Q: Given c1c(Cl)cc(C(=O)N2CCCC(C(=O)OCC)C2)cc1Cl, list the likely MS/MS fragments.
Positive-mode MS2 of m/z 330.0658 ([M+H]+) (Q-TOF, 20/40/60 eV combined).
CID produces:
108.9845   73, 144.9610   451, 172.9572   999, 256.0298   167, 284.0244   435, 330.0669   159
Ion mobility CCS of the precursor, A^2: 173.8
